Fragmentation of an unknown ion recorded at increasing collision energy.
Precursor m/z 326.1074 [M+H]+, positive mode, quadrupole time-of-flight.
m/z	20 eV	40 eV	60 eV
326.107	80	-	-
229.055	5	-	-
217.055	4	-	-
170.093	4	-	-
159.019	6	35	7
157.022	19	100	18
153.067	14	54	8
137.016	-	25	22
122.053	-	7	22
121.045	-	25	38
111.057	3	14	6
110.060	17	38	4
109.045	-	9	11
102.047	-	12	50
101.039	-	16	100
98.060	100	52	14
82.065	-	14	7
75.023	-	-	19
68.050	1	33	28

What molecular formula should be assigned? C15H17ClFN3O2
In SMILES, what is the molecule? c1(C(C)NC(=O)NCc2c(C)noc2C)ccc(F)c(Cl)c1
Annotated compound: 1-[1-(3-chloro-4-fluorophenyl)ethyl]-3-[(3,5-dimethyl-1,2-oxazol-4-yl)methyl]urea
